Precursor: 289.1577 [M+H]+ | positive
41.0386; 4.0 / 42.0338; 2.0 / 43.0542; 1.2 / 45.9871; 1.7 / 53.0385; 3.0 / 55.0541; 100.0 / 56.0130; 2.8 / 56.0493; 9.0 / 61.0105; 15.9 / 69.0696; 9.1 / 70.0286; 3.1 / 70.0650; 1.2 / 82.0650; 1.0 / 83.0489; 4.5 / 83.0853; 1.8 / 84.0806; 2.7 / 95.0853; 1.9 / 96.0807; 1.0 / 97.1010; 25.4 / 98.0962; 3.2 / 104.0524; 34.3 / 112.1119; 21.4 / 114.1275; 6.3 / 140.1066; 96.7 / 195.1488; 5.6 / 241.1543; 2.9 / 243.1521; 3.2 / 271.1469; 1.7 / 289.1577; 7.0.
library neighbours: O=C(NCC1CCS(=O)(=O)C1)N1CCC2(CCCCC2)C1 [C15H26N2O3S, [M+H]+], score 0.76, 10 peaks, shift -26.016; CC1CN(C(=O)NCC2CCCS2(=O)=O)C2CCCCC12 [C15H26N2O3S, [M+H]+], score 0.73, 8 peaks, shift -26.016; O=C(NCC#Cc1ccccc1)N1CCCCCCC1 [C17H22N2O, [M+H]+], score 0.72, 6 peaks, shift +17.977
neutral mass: 288.1508
formula: C13H24N2O3S
fragments: 140.1066 C8H14NO+; 112.1119 C7H14N+; 104.0524 C4H10NS+; 97.1010 C7H13+; 55.0541 C4H7+
class: Organic acids and derivatives > Carboxylic acids and derivatives
smiles: CSCCC(NC(=O)N1CC(C)CC(C)C1)C(=O)O
instrument: Orbitrap ID-X, MSn scans merged into one pseudo-MS2
collision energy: stepped or merged NCE 20/30/40/60
